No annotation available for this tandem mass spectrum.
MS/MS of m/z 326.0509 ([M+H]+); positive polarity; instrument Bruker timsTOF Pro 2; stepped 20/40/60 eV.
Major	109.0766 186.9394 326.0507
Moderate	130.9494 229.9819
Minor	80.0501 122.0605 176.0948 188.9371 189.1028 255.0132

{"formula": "C13H16BrN3O2", "smiles": "Cc1cc(C(=O)N(C)Cc2cnn(C)c2C)oc1Br"}
